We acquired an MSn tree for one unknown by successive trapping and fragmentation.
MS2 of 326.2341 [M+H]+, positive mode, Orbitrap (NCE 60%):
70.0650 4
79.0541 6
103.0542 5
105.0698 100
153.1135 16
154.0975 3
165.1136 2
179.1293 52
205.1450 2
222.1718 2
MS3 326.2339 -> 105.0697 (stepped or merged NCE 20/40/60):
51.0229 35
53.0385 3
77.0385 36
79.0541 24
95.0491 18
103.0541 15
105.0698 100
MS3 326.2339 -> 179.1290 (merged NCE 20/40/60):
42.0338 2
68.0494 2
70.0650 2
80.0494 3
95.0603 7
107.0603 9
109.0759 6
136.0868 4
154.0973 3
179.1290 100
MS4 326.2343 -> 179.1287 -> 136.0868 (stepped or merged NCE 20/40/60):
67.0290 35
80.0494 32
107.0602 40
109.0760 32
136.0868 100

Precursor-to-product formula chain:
C19H28N5+ -(C11H19N5)-> C8H9+
C19H28N5+ -(C10H13N)-> C9H15N4+ -(C2H5N)-> C7H10N3+
Which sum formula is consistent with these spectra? C19H27N5
Molecular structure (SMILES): c1(C(C)N2CCN(c3nc(C)cc(N(C)C)n3)CC2)ccccc1
